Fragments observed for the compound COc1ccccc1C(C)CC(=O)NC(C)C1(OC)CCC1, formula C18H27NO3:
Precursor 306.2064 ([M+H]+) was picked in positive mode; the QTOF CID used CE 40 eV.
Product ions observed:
[70.0650   5 / 77.0387   2 / 79.0541   5 / 81.0699   11 / 98.0966   34 / 103.0547   3 / 105.0702   18 / 120.0574   3 / 121.0646   2 / 135.0810   100]
CCS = 170.0
